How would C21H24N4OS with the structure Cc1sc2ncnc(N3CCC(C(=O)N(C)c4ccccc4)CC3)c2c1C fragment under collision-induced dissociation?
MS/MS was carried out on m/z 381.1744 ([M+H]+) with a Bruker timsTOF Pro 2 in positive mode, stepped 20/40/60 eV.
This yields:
{"mz": [381.176, 276.099, 274.101, 256.090, 248.104, 246.106, 244.091, 218.075, 215.063, 202.123, 194.057, 192.060, 180.060, 163.034, 134.061, 106.066],
 "y": [100, 2, 28, 4, 2, 25, 5, 8, 2, 4, 4, 73, 5, 18, 5, 8],
 "label": ["C21H25N4OS+", "", "C14H16N3OS+", "C14H14N3S+", "", "C13H16N3S+", "C13H14N3S+", "C11H12N3S+", "C12H11N2S+", "C13H16NO+", "", "C9H10N3S+", "C8H10N3S+", "C8H7N2S+", "C8H8NO+", "C7H8N+"]}
Collision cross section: 194.0
